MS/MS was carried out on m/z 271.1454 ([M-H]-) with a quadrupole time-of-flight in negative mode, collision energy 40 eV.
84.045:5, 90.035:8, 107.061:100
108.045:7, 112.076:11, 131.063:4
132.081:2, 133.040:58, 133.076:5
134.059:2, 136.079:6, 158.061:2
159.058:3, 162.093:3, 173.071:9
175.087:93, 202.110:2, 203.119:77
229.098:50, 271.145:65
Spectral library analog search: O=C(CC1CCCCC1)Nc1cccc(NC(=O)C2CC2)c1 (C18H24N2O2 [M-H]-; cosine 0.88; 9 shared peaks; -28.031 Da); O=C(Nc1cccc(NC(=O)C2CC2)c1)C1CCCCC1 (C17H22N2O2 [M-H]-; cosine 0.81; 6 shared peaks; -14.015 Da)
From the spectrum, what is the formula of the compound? C16H20N2O2
Peak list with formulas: 203.119 C12H15N2O-, 175.087 C10H11N2O-, 107.061 C6H7N2-
Identify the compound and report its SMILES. O=C(Nc1cccc(NC(=O)C2CC2)c1)C1CCCC1
